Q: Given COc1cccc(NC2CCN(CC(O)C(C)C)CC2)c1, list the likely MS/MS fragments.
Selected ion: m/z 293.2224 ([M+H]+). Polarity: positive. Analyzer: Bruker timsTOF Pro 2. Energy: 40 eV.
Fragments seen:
- DOMINANT [above 30% of base peak]: 98.097 / 170.155
- INTERMEDIATE [5-30%]: 70.066 / 84.082 / 114.092 / 127.100 / 128.107 / 176.107
CCS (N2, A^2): 177.5
